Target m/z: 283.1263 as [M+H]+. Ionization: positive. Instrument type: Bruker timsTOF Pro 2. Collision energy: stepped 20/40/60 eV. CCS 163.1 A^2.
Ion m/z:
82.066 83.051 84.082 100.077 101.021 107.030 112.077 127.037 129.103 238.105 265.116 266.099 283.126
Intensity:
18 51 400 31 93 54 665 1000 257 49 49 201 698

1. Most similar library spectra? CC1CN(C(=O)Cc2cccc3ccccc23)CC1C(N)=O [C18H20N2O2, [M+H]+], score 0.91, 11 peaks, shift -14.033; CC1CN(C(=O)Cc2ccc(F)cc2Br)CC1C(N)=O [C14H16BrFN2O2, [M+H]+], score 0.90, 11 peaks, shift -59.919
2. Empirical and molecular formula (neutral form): C14H16F2N2O2
3. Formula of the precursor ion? C14H17F2N2O2+
4. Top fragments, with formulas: 266.099 C14H14F2NO2+, 129.103 C6H13N2O+, 127.037 C7H5F2+, 112.077 C6H10NO+, 84.082 C5H10N+
5. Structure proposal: CC1CN(C(=O)Cc2ccc(F)c(F)c2)CC1C(N)=O
